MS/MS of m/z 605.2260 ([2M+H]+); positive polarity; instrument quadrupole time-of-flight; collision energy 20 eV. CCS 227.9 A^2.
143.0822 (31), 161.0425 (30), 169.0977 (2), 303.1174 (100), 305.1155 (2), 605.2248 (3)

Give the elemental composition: C16H18N2O2S. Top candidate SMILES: CC(NC(=O)C1CCNC(=O)C1)c1cc2ccccc2s1. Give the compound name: N-[1-(1-benzothiophen-2-yl)ethyl]-2-oxopiperidine-4-carboxamide.
